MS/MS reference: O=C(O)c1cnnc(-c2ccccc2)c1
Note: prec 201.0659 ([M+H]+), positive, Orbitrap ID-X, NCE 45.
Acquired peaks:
Intense (above 30% of base peak) | 54.0337	201.0657
Moderate (5-30%) | 95.0490	104.0493	128.0493	130.0650	155.0602	156.0680	157.0759	173.0709
Faint (below 5%) | 52.0181	117.0571
